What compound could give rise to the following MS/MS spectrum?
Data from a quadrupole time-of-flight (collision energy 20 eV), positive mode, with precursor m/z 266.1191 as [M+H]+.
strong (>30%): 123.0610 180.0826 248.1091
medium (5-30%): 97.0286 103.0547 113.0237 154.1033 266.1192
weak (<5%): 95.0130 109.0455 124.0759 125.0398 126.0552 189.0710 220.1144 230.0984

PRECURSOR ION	C14H17FNO3+
NEUTRAL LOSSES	H2O (water) to 248.1091
FORMULA	C14H16FNO3
GROUPS	carboxylic acid; amide; benzene ring; aryl fluoride
SMILES	c1cc(F)ccc1CCN(C)C(=O)C1(C(=O)O)CC1
